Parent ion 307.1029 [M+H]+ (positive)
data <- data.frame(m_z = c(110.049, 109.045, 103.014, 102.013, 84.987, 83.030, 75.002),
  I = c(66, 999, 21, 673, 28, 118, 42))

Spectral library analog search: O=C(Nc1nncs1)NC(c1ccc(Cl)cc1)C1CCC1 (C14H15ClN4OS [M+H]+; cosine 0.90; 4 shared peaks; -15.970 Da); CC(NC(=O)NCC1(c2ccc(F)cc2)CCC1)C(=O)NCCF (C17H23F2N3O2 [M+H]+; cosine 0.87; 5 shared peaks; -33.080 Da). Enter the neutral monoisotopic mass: 306.0951. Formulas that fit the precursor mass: C14H21ClFO2P (+1.5 ppm), C14H15FN4OS (+1.8 ppm), C15H24Cl2S (-6.4 ppm), C16H16ClFN2O (+6.9 ppm); 52 CHNOPSFCl formulas within 10 ppm. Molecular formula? C14H15FN4OS. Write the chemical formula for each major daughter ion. 109.045 C7H6F+; 102.013 C2H4N3S+. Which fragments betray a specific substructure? 109.045 = fluorobenzyl. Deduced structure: O=C(Nc1nncs1)NC(c1ccc(F)cc1)C1CCC1. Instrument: Bruker timsTOF Pro 2. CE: 60 eV. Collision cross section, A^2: 173.9.
